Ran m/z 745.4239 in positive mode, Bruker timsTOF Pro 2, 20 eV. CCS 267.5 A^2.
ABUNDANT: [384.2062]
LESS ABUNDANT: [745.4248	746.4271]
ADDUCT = [2M+Na]+
FORMULA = C20H28FN3O2
